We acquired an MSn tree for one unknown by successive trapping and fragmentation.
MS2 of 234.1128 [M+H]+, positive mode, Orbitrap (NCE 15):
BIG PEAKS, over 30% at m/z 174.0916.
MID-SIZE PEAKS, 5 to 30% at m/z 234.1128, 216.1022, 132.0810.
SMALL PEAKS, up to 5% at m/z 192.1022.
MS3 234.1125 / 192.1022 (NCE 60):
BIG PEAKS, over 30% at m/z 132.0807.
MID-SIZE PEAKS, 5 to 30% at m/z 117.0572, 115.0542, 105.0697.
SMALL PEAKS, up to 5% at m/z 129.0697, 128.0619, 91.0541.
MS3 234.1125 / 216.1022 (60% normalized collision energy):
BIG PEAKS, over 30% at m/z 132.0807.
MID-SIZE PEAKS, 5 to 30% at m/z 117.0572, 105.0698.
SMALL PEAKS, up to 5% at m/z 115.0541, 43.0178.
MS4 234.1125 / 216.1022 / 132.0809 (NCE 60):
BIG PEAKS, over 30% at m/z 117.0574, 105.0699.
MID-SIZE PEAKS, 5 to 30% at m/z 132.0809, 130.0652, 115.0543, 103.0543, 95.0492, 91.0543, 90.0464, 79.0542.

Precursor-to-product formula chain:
C13H16NO3+, minus C2H2O gives C11H14NO2+
C13H16NO3+, minus H2O gives C13H14NO2+, minus C4H4O2 gives C9H10N+
{"formula": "C13H15NO3", "class": "Organoheterocyclic compounds > Tetrahydroisoquinolines", "smiles": "CC(=O)N1CCc2ccccc2C1CC(=O)O"}
